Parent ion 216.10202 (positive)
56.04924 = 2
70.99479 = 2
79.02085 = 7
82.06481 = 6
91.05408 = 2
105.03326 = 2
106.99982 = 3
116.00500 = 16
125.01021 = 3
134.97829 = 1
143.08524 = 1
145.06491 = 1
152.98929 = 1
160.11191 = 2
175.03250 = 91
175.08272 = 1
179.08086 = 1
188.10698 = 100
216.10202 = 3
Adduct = [M+H-H2O]+
Neutral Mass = 233.1052
Formula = C13H15NO3
Instrument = Orbitrap ID-X
Collision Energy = NCE 20%
